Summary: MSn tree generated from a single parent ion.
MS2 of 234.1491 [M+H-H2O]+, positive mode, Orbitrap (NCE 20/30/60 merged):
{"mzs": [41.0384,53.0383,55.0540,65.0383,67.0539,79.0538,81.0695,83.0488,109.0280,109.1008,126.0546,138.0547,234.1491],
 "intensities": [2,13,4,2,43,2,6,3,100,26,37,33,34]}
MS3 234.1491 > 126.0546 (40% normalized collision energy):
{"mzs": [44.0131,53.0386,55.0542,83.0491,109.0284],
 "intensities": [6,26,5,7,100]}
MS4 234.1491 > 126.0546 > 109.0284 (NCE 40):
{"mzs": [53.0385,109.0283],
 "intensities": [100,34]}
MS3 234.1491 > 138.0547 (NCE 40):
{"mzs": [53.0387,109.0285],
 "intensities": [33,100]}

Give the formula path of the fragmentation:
C14H20NO2+ -(C8H12)-> C6H8NO2+ -(H3N)-> C6H5O2+
C14H20NO2+ -(C7H12)-> C7H8NO2+
1. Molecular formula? C14H21NO3
2. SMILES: Cc1ccc(C(=O)NCC2(O)CCCCCC2)o1
